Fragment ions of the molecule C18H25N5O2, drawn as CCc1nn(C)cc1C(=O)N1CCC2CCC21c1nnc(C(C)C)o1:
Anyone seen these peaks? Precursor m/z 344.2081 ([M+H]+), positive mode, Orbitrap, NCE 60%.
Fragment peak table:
137.0707: 100%
109.0757: 15%
92.0492: 3%
82.0648: 2%
82.0284: 6%
68.0492: 4%
56.0493: 3%
